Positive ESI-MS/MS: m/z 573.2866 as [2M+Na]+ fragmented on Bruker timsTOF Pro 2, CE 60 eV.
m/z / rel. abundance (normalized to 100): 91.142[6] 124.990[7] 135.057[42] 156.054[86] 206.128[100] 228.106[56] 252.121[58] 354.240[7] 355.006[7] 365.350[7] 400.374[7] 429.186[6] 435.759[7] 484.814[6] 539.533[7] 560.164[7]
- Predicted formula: C12H17N7O
- Write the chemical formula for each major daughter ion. 206.128 C11H16N3O+, 156.054 C7H7N3Na+, 135.057 C7H7N2O+
- Write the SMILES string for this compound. CCCC(NC(=O)c1cn2c(n1)CCC2)c1nnn[nH]1
- Compound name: N-[1-(1H-1,2,3,4-tetrazol-5-yl)butyl]-5H,6H,7H-pyrrolo[1,2-a]imidazole-2-carboxamide
